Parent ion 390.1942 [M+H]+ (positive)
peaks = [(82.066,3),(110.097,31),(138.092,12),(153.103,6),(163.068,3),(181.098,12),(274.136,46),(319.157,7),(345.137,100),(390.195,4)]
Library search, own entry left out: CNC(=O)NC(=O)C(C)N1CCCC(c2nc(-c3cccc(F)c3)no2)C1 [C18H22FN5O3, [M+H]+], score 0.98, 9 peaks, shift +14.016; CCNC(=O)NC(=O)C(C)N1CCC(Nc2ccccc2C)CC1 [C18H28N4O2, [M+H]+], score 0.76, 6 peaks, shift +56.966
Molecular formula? C19H24FN5O3
From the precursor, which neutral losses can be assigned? C2H7N (dimethylamine or ethylamine) to 345.137
How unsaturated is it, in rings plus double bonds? 10
Enter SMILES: CCNC(=O)NC(=O)C(C)N1CCCC(c2nc(-c3ccc(F)cc3)no2)C1
Instrument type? Bruker timsTOF Pro 2
Energy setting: 20/40/60 eV combined
CCS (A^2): 202.2
